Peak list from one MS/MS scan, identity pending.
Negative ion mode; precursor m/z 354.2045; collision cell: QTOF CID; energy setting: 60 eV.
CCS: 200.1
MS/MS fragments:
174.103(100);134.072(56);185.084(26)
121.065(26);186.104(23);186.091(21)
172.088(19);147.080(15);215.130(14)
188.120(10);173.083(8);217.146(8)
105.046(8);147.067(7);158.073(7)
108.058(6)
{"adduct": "[M-H]-", "neutral_mass": "355.2121", "precursor_ion": "C18H24N7O-", "fragments": "186.104 C11H12N3-, 185.084 C10H9N4-, 174.103 C10H12N3-, 134.072 C7H8N3-, 121.065 C8H9O-", "formula": "C18H25N7O", "rdbe": "10", "groups": "amide; pyrrolidine", "smiles": "CCn1nnc(C)c1C(=O)N1CC(c2nc(C3CC3)n[nH]2)C(C2CC2)C1"}
